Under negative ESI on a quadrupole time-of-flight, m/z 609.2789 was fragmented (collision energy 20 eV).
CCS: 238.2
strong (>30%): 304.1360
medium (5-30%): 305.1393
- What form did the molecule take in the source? [2M-H]-
- Formula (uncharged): C17H20FNO3
